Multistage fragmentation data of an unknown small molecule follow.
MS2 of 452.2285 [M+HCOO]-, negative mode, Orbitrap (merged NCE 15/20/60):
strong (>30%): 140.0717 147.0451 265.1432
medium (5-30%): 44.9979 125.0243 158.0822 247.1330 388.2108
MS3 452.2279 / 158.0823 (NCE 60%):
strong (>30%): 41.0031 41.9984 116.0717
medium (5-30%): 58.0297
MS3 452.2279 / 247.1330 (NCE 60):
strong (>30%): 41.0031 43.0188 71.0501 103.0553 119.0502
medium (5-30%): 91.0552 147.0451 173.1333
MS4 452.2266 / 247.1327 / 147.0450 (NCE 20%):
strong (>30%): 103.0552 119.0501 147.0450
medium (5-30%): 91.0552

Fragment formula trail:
C23H34NO8-, minus C16H22O5 gives C7H12NO3-
C23H34NO8-, minus C8H15NO5 gives C15H19O3-, minus C6H12O gives C9H7O2-
Question: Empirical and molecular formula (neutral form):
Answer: C22H33NO6
Question: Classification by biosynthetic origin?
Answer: Terpenoids > Sesquiterpenoids
Question: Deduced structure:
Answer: O=C(OC1CCC(C)(C)C2CC=C3C(=O)OCC3(O)C12C)C(NC(C)=O)C(C)C
Question: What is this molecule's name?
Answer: Berkedrimane B
